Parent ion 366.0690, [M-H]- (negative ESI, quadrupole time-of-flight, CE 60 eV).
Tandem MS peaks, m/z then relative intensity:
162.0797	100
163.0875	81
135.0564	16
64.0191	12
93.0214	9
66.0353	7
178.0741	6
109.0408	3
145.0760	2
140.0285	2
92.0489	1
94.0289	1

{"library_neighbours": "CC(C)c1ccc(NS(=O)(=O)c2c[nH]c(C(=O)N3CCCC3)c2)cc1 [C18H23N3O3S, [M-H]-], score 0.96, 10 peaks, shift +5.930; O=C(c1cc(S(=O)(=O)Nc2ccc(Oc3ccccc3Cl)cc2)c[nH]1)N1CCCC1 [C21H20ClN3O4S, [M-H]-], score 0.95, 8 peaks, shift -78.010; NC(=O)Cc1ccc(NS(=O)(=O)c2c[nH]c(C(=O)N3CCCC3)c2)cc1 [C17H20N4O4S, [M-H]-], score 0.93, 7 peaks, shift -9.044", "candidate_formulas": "C16H18ClN3O3S (+1.5 ppm), C12H24Cl2FNO4S (-6.6 ppm), C9H18ClF3N5O3P (-6.8 ppm), C20H18NO2PS (-9.0 ppm), C11H14N9O2PS (+9.3 ppm); 140 CHNOPSFCl formulas within 10 ppm", "formula": "C16H18ClN3O3S", "smiles": "Cc1ccc(NS(=O)(=O)c2c[nH]c(C(=O)N3CCCC3)c2)cc1Cl"}
